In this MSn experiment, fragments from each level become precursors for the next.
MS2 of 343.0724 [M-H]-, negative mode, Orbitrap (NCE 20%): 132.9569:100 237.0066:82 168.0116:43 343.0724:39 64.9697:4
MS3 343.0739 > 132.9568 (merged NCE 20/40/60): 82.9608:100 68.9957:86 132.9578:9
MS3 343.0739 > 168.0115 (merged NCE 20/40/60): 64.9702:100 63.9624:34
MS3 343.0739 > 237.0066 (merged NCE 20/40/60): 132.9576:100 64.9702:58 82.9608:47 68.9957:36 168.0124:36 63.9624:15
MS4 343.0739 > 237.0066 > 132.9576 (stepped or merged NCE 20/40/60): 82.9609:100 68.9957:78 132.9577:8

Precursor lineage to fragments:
C15H14F3N2O2S- -(C14H14N2)-> CF3O2S-
C15H14F3N2O2S- -(C8H8F3N)-> C7H6NO2S-
Q: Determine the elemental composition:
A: C15H15F3N2O2S
Q: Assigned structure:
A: NC(c1ccccc1)C(NS(=O)(=O)C(F)(F)F)c1ccccc1
